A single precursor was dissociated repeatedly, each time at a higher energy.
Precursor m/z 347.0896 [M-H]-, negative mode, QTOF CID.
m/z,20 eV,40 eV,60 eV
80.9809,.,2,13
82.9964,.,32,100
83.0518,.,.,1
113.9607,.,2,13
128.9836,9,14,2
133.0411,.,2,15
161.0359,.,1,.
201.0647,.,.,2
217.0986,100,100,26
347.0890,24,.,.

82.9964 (C4H3S-) becomes the base peak at high energy, while 217.0986 (C12H13N2O2-) holds that role at low energy.
formula: C17H20N2O2S2
smiles: CSc1ccsc1C(=O)Nc1cccc(NC(=O)C(C)(C)C)c1
